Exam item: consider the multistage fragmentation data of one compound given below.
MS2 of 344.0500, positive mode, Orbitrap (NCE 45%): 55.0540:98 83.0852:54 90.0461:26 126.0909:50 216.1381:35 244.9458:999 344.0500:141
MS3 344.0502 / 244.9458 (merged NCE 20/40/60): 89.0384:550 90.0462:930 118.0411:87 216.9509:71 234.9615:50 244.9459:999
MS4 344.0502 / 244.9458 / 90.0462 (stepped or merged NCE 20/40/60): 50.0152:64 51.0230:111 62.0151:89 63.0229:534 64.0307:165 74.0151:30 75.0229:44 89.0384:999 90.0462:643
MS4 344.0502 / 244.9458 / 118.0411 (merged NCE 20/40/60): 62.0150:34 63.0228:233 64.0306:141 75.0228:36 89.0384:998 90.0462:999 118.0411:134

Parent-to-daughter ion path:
C14H19INO+, minus C6H13N gives C8H6IO+, minus CIO gives C7H6+
C14H19INO+, minus C6H13N gives C8H6IO+, minus I gives C8H6O+
Q: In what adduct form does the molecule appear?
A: [M+H]+
Q: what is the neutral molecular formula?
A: C14H18INO
Q: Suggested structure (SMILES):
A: Cc1ccc(C(=O)N2CCC(C)CC2)cc1I
